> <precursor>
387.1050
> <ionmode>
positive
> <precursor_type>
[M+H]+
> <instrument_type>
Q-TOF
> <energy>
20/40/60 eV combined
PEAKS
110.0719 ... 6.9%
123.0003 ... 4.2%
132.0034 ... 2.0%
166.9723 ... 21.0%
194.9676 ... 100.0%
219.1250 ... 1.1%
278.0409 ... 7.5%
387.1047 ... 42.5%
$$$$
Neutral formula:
C19H19ClN4OS
Fragmentation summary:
278.0409 C14H13ClNOS+; 194.9676 C9H4ClOS+; 166.9723 C8H4ClS+; 110.0719 C5H8N3+
Proposed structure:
CN(c1cccnn1)C1CCN(C(=O)c2sc3ccccc3c2Cl)CC1
